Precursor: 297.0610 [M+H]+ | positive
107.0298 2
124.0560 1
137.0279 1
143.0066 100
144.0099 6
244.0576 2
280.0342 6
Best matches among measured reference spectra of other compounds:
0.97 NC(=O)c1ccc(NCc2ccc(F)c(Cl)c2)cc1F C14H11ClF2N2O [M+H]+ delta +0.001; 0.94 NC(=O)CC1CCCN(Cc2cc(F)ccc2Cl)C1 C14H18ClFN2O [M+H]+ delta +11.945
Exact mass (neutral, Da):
296.0528
Predicted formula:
C14H11ClF2N2O
Peak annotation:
280.0342 C14H9ClF2NO+
rdbe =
9
Detected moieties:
amide; aniline nitrogen; benzene ring; aryl fluoride; aryl chloride
Can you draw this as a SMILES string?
c1cc(CNc2ccc(C(N)=O)c(F)c2)cc(F)c1Cl
Which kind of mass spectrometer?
Bruker timsTOF Pro 2
Energy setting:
40 eV
CCS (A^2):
169.5
